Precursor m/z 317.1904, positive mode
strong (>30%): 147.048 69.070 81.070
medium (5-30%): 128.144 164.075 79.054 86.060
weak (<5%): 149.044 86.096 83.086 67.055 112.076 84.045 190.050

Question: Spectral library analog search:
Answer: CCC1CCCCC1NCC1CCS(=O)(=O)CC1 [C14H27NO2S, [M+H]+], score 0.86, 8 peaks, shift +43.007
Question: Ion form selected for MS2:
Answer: [M+H]+
Question: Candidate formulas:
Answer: C15H26ClFN4 (+0.4 ppm), C15H28N2O3S (+3.4 ppm), C17H26F2O3 (-5.9 ppm), C16H29O4P (+8.8 ppm); 22 CHNOPSFCl formulas within 10 ppm
Question: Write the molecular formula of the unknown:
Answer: C15H28N2O3S
Question: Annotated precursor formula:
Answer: C15H29N2O3S+
Question: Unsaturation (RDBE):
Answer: 3
Question: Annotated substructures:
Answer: sulfone, urea
Question: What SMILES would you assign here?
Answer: CC(C)N(CC1CCC1)C(=O)NCC1CCS(=O)(=O)CC1
Question: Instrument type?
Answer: Bruker timsTOF Pro 2
Question: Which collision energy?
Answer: 40 eV
Question: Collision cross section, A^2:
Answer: 176.6
